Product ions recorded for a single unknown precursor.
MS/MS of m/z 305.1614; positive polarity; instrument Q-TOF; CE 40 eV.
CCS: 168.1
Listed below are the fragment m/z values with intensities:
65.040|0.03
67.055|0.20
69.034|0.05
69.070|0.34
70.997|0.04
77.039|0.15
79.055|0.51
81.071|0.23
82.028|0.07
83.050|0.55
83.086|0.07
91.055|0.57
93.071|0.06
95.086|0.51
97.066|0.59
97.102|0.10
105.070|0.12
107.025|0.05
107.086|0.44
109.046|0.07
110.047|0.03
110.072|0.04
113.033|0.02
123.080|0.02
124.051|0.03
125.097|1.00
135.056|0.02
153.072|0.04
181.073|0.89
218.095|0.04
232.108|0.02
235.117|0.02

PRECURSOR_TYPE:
[M+H]+
Chemical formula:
C15H20N4O3
Which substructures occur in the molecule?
aniline nitrogen; nitrile; pyrimidine
Output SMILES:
n1(C)c(=O)c(C#N)c(NC2C3CCOC3C2(C)C)n(C)c1=O
